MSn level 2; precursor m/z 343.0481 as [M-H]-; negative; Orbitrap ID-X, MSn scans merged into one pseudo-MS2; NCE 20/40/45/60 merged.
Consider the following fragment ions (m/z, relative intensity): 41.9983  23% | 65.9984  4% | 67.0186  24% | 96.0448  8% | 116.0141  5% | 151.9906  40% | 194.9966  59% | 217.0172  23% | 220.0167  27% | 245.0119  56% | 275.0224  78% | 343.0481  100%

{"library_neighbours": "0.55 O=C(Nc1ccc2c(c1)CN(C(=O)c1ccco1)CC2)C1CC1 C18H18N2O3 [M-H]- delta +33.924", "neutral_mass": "344.0564", "candidate_formulas": "C11H8N10O2S (+0.4 ppm), C17H13ClN2O4 (-2.9 ppm), C14H16O8S (-3.5 ppm); 59 CHNOPSFCl formulas within 5 ppm", "formula": "C17H13ClN2O4", "groups": "amide, benzene ring, furan, aryl chloride", "smiles": "O=C(Nc1ccc(Cl)cc1C(=O)NCc1ccco1)c1ccco1"}
